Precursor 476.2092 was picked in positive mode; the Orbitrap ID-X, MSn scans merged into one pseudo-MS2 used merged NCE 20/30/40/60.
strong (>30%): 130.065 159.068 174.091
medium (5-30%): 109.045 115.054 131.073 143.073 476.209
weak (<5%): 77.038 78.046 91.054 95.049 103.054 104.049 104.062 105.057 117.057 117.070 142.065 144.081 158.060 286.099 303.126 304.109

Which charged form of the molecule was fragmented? [M+H]+
Formula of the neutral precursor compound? C26H26FN5O3
Substructures: amide, lactam, methoxy, benzene ring, indole, pyrazole, aryl fluoride
Enter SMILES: COc1ccc2[nH]cc(CCNC(=O)c3cc4n(n3)CCCN(Cc3ccc(F)cc3)C4=O)c2c1
